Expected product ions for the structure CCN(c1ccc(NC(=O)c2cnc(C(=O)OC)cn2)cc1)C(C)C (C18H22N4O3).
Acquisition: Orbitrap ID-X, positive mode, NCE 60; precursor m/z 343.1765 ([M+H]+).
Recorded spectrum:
| m/z | rel. int. |
|---|---|
| 225.077 | 999 |
| 121.076 | 891 |
| 136.099 | 743 |
| 147.055 | 553 |
| 135.092 | 550 |
| 107.060 | 504 |
| 285.099 | 352 |
| 198.066 | 274 |
| 134.047 | 270 |
| 150.102 | 186 |
| 109.052 | 179 |
| 131.060 | 178 |
